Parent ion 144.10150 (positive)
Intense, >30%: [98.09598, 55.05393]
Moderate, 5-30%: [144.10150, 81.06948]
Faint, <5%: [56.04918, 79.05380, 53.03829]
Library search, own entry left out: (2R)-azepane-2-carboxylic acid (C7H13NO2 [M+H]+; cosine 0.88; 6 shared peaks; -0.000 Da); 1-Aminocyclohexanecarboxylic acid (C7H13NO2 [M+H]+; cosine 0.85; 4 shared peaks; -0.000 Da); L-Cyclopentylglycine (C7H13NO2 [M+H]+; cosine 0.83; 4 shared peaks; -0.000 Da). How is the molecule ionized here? [M+H]+. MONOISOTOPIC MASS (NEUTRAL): 143.0946. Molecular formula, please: C7H13NO2. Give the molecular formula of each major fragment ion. 98.09598 C6H12N+, 81.06948 C6H9+, 79.05380 C6H7+, 56.04918 C3H6N+, 55.05393 C4H7+. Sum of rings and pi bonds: 2. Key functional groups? carboxylic acid, primary amine. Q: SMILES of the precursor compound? NC(CC1CCC1)C(=O)O. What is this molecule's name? 2-Amino-3-cyclobutylpropanoic acid. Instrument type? Orbitrap ID-X. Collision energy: merged NCE 15/20/60.
